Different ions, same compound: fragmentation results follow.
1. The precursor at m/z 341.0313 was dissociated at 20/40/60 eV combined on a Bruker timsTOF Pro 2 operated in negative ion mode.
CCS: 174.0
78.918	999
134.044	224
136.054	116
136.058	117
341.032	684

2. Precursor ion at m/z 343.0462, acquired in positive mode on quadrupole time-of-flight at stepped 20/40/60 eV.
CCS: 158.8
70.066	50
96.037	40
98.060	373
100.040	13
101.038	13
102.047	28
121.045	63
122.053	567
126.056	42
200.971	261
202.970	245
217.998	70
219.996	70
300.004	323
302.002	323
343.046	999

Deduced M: 342.0386 from 341.0313 as [M-H]-; 342.0389 from 343.0462 as [M+H]+.
{"formula": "C14H16BrFN2O2", "fragments": "from the [M-H]- precursor, 136.058 C8H7FN-, 134.044 C8H5FN-, 78.918 Br-", "smiles": "CN1CC(C(=O)NCCc2ccc(F)c(Br)c2)CC1=O"}
